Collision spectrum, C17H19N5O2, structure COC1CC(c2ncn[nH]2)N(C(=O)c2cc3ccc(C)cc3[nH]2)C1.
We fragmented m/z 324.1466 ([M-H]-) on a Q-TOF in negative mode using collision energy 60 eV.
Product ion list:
# above 30% of base peak
108.057 [C5H6N3-] 130.066 [C9H8N-]
# 5-30%
94.041 [C4H4N3-] 106.041 [C5H4N3-] 107.049 118.041 [C6H4N3-] 129.059 [C9H7N-] 135.068 [C6H7N4-] 154.053 [C10H6N2-] 155.062 [C10H7N2-]
# below 5%
92.026 [C4H2N3-] 114.035 [C8H4N-] 133.052 [C6H5N4-] 134.037 [C6H4N3O-] 167.095 [C7H11N4O-]
CCS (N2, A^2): 180.9
